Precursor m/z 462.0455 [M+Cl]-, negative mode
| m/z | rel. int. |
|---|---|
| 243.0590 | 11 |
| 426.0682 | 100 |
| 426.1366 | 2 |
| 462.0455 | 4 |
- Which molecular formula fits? C21H18ClN3O3S
- Identify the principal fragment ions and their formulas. 426.0682 C21H17ClN3O3S-, 243.0590 C13H11N2OS-
- What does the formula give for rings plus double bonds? 14
- Please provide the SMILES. COc1ccc(-c2cn3c(CC(=O)Nc4ccc(OC)c(Cl)c4)csc3n2)cc1
- Instrument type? Orbitrap ID-X
- Collision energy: NCE 15
